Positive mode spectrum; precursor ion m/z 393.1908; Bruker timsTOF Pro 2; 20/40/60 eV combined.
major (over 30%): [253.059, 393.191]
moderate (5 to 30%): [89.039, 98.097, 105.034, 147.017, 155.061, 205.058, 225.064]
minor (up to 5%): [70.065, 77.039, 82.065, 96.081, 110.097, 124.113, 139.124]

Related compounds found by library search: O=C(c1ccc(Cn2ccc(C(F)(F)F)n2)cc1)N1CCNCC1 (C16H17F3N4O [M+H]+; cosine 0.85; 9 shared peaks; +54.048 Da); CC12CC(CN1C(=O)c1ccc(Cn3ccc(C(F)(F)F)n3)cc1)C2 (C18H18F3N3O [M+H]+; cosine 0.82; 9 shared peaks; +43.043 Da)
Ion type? [M+H]+
Monoisotopic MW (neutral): 392.1824
Formulas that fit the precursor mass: C20H23F3N4O (+2.9 ppm), C13H31F2N4O3PS (+3.2 ppm), C16H28F4O6 (+3.4 ppm), C12H27F3N6O3S (+4.5 ppm), C13H31Cl2FN6O2 (-8.8 ppm); 95 CHNOPSFCl formulas within 10 ppm
Assigned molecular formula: C20H23F3N4O
Key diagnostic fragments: 105.034 = benzoyl; 77.039 = phenyl; 70.065 = pyrrolinium (proline/pyrrolidine immonium)
Putative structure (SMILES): CN1C2CCC1CN(C(=O)c1ccc(Cn3ccc(C(F)(F)F)n3)cc1)CC2
